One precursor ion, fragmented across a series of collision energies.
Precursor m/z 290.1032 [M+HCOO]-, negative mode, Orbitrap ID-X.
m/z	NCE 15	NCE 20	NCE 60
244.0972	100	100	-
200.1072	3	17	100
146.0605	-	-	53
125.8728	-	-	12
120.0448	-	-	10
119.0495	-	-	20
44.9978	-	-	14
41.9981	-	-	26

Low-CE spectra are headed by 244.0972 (C14H14NO3-); high-CE spectra are headed by 200.1072 (C13H14NO-).
Determine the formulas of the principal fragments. 244.0972 C14H14NO3-; 200.1072 C13H14NO-; 146.0605 C9H8NO-; 120.0448 C7H6NO-; 44.9978 CHO2-; 41.9981 CNO-
Which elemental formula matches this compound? C14H15NO3
2D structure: O=C(O)c1cccc(C(=O)NC2CC=CCC2)c1
